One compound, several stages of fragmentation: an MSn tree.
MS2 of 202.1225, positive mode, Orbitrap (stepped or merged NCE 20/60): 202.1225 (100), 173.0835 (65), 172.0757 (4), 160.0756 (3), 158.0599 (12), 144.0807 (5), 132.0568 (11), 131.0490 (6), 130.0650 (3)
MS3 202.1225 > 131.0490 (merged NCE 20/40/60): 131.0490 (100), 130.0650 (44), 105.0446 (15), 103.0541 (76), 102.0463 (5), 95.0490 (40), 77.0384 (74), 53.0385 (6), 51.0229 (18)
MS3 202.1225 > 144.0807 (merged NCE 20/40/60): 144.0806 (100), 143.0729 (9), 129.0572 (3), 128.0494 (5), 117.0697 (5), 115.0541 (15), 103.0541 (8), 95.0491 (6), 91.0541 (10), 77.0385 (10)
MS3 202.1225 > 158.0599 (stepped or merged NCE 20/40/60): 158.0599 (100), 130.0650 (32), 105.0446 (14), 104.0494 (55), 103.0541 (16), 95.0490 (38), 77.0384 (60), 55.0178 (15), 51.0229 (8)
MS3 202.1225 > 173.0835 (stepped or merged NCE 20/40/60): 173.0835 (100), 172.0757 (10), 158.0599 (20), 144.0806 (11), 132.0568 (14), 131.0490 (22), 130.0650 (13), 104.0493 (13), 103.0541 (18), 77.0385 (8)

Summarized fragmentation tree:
C13H16NO+ -(C3H6O)-> C10H10N+
C13H16NO+ -(C3H8)-> C10H8NO+
C13H16NO+ -(C2H5)-> C11H11NO+
{"adduct": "[M+H]+", "formula": "C13H15NO", "name": "Leptomerine", "smiles": "CCCc1cc(=O)c2ccccc2n1C"}
